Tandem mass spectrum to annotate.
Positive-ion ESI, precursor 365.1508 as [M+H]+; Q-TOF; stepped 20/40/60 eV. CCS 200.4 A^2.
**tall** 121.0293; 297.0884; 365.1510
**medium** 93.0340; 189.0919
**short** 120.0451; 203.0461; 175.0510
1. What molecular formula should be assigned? C21H20N2O4
2. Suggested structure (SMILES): CN1C(=O)c2ccc(NC(=O)c3ccc(OC4CCCC4)cc3)cc2C1=O
3. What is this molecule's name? 4-(cyclopentyloxy)-N-(2-methyl-1,3-dioxo-2,3-dihydro-1H-isoindol-5-yl)benzamide
